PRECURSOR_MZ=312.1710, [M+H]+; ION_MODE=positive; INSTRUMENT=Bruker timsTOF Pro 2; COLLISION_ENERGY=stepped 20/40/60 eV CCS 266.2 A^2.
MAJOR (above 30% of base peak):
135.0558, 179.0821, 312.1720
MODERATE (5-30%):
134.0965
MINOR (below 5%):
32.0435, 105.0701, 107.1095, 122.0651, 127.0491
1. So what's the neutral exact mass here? 311.1634
2. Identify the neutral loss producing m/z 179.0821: C9H11N
3. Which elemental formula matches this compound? C18H21N3O2
4. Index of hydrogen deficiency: 10
5. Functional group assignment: amide, benzene ring, pyrazole
6. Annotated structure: CC1Cc2c(C(=O)N3CCc4ccccc4C3)n[nH]c2C(C)O1
